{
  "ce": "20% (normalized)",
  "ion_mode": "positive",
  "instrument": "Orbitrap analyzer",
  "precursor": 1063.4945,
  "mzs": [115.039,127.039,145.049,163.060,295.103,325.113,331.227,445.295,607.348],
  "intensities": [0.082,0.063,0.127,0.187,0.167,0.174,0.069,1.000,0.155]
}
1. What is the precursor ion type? [M+H]+
2. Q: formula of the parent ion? C50H79O24+
3. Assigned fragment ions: 445.295 C27H41O5+; 325.113 C12H21O10+; 163.060 C6H11O5+
4. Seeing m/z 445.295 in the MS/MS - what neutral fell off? C23H38O19
5. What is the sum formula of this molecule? C50H78O24
6. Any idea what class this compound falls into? Steroidal glycosides
7. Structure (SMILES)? C1=C2C(CCC3CC(OC4OC(CO)C(OC5OC(CO)C(O)C(OC6OCC(O)C(O)C6O)C5OC5OC(CO)C(O)C(O)C5O)C(O)C4O)C(O)CC23C)C2CC3OC4(CCC(C)CO4)C(C)C3C2(C)C1=O
